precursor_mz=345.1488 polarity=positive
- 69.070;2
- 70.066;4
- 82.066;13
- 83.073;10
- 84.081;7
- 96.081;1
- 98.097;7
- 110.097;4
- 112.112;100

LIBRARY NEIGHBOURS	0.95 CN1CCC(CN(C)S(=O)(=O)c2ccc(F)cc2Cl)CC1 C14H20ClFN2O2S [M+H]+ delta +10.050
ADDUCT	[M+H]+
NEUTRAL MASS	344.1406
FORMULA	C15H24N2O5S
RDBE	5
GROUPS	carboxylic acid, tertiary amine, sulfonamide, piperidine, furan
NAME	2,5-dimethyl-4-{methyl[(1-methylpiperidin-4-yl)methyl]sulfamoyl}furan-3-carboxylic acid
SMILES	C1CN(C)CCC1CN(C)S(=O)(=O)c1c(C)oc(C)c1C(=O)O
INSTRUMENT	Bruker timsTOF Pro 2
COLLISION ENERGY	60 eV
CCS	172.2
